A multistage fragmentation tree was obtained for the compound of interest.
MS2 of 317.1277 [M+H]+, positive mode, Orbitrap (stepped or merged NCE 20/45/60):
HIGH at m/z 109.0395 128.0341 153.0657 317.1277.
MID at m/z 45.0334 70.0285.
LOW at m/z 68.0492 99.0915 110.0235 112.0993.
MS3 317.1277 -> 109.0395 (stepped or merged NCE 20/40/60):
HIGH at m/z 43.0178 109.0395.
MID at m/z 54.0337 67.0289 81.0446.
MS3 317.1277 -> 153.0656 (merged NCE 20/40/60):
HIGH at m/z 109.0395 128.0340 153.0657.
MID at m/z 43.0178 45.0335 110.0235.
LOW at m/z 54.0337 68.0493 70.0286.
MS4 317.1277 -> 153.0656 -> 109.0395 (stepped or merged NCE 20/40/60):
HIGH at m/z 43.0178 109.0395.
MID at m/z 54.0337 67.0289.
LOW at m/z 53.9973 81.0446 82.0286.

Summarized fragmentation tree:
C12H21N4O4S+ -(C7H16N2O3S)-> C5H5N2O+
C12H21N4O4S+ -(C5H12N2O2S)-> C7H9N2O2+ -(C2H4O)-> C5H5N2O+
Write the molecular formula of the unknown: C12H20N4O4S
Proposed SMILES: Cc1cc(C(=O)NCCN2CCN(S(C)(=O)=O)CC2)no1
